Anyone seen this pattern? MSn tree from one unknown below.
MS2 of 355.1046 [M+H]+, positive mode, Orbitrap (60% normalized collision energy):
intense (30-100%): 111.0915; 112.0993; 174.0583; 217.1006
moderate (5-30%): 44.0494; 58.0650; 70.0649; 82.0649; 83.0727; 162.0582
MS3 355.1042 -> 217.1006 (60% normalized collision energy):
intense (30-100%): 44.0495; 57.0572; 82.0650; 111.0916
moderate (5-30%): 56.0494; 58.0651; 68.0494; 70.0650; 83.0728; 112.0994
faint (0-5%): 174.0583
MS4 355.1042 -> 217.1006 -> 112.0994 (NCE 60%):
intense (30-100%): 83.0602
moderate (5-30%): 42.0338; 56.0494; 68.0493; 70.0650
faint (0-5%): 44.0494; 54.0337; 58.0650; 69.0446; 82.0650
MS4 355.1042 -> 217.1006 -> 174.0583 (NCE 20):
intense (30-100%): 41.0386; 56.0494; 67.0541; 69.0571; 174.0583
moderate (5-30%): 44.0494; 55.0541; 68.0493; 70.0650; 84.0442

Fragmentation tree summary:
C12H18F3N4O3S+ -(C3HF3N2O)-> C9H17N2O2S+ -(C3H5O2S)-> C6H12N2+
C12H18F3N4O3S+ -(C3HF3N2O)-> C9H17N2O2S+ -(C2H5N)-> C7H12NO2S+
formula: C12H17F3N4O3S
smiles: O=S(=O)(C1CC1)N1CCCN(Cc2nnc(C(F)(F)F)o2)CC1
